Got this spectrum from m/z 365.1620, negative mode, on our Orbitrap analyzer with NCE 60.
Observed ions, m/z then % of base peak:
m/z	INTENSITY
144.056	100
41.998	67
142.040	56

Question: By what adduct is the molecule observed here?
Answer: [M-H]-
Question: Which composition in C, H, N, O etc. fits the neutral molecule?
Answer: C20H22N4O3
Question: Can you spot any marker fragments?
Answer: 41.998 = cyanate
Question: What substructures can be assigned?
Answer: amide; benzene ring; piperidine; furan; imidazole
Question: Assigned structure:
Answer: O=C(NCc1nc2ccccc2n1CC(=O)N1CCCCC1)c1ccco1
